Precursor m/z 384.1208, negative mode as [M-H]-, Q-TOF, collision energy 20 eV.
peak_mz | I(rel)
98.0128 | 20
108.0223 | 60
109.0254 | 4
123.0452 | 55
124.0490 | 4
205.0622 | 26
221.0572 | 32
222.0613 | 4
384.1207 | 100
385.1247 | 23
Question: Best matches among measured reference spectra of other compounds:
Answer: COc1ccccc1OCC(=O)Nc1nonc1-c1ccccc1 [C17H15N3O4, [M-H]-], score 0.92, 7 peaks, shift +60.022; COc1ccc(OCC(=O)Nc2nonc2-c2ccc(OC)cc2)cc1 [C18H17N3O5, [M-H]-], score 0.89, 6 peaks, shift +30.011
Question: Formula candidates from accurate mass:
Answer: C19H19N3O6 (+1.8 ppm), C15H18F3N7S (-4.1 ppm), C18H14F3N7 (+4.7 ppm), C25H20FNS (-5.1 ppm), C14H19F4N3O5 (+5.2 ppm); 119 CHNOPSFCl formulas within 10 ppm
Question: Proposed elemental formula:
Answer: C19H19N3O6
Question: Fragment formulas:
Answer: 205.0622 C10H9N2O3-, 123.0452 C7H7O2-, 108.0223 C4H2N3O-
Question: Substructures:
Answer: amide; methoxy; benzene ring
Question: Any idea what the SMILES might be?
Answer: COc1ccc(OCC(=O)Nc2nonc2-c2ccc(OC)c(OC)c2)cc1
